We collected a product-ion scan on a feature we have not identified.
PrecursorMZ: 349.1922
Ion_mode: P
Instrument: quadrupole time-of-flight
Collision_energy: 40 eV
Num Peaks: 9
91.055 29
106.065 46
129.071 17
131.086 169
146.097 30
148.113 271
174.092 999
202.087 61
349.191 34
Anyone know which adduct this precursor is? [M+H]+
Formula: C22H24N2O2
Write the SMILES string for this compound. O=C(Cc1ccc(N2CCCC2=O)cc1)N1CCC(c2ccccc2)C1
